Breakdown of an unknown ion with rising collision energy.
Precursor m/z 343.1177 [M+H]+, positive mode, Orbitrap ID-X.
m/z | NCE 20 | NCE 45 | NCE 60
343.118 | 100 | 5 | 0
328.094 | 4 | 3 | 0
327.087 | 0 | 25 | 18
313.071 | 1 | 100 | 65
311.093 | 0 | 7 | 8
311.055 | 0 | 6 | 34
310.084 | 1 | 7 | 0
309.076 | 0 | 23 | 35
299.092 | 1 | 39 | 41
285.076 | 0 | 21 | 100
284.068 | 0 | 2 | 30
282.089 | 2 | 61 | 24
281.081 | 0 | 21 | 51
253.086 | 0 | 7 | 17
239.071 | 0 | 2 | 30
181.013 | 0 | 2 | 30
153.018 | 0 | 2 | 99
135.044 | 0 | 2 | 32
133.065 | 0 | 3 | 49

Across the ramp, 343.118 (C19H19O6+) is the base peak at the low end and 285.076 (C16H13O5+) at the high end.
1. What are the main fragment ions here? 327.087 C18H15O6+; 313.071 C17H13O6+; 309.076 C18H13O5+; 299.092 C17H15O5+; 285.076 C16H13O5+; 284.068 C16H12O5+; 282.089 C17H14O4+; 281.081 C17H13O4+
2. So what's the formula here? C19H18O6
3. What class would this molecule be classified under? O-methylated flavonoids
4. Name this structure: Scutellarein tetramethyl ether
5. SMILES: COc1ccc(-c2cc(=O)c3c(OC)c(OC)c(OC)cc3o2)cc1
